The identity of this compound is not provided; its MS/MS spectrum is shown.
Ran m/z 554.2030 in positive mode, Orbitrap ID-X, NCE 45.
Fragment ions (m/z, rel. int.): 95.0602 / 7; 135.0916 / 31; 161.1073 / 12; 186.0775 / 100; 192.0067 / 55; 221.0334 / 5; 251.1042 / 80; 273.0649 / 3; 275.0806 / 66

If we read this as [M+H]+, the neutral should be 554.2030 - 1.0073 = 553.1957 Da.
Elemental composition C26H23F4N9O (-0.8 ppm, RDBE 18), picked from 238 formulas within 5 ppm.
Going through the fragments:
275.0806 C12H11F4N2O+, loss of C14H13N7
192.0067 C7H2F4NO+, loss of C19H22N8
186.0775 C9H8N5+, loss of C17H16F4N4O
161.1073 C10H13N2+, loss of C16H11F4N7O
135.0916 C8H11N2+, loss of C18H13F4N7O
Observed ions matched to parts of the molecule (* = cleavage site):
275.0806 *C1CCN(C(=O)c2ccnc(C(F)(F)F)c2F)CC1
192.0067 *C(=O)c1ccnc(C(F)(F)F)c1F
186.0775 *n1cc(-c2ncnc3[nH]ccc23)cn1
So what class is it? Pyridinecarboxylic acids and derivatives
Top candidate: Itacitinib, C26H23F4N9O, SMILES N#CCC1(n2cc(-c3ncnc4[nH]ccc34)cn2)CN(C2CCN(C(=O)c3ccnc(C(F)(F)F)c3F)CC2)C1
